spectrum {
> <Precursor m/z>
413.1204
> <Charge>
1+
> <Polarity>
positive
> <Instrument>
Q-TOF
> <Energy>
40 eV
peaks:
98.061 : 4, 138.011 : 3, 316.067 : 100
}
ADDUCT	[M+H]+
CANDIDATE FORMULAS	C14H21FN2O11 (+0.5 ppm), C21H21ClN4OS (+1.6 ppm), C19H14F6N4 (+2.1 ppm), C14H24ClF3O8 (+4.7 ppm), C17H27F2O3PS2 (+5.8 ppm); 228 CHNOPSFCl formulas within 10 ppm
FORMULA	C21H21ClN4OS
FRAGMENTS	316.067 C16H15ClN3S+, 98.061 C5H8NO+
SMILES	Cc1ccc(C)c(-n2c(SCC3CCC(=O)N3)nnc2-c2ccccc2Cl)c1
